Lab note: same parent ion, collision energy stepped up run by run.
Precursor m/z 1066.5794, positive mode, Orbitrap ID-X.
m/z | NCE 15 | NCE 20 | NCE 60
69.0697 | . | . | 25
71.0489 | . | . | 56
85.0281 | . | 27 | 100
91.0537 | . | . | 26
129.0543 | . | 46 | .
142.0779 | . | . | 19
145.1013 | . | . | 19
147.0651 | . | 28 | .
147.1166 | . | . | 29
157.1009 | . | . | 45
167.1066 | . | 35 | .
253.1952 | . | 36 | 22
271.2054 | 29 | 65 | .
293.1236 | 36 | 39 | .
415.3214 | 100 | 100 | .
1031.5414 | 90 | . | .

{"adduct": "[M+NH4]+", "fragments": "1031.5414 C51H83O21+, 293.1236 C12H21O8+, 147.0651 C6H11O4+, 129.0543 C6H9O3+, 85.0281 C4H5O2+, 71.0489 C4H7O+, 69.0697 C5H9+", "formula": "C51H84O22", "np_class": "Terpenoids > Steroids", "smiles": "CC(CCC1(O)OC2CC3C4CC=C5CC(OC6OC(CO)C(OC7OC(C)C(O)C(O)C7O)C(O)C6OC6OC(C)C(O)C(O)C6O)CCC5(C)C4CCC3(C)C2C1C)COC1OC(CO)C(O)C(O)C1O"}
